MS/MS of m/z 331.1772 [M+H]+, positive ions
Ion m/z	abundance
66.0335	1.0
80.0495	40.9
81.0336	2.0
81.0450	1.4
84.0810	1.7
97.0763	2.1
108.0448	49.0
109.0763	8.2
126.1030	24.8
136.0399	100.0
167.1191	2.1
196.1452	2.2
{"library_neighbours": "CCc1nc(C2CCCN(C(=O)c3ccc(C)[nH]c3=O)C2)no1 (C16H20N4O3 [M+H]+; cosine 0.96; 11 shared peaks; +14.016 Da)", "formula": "C17H22N4O3", "fragments": "136.0399 C7H6NO2+, 108.0448 C6H6NO+, 80.0495 C5H6N+", "smiles": "Cc1ccc(C(=O)N2CCCC(c3noc(C(C)C)n3)C2)c(=O)[nH]1", "instrument": "Bruker timsTOF Pro 2", "collision_energy": "60 eV", "ccs": "176.6"}
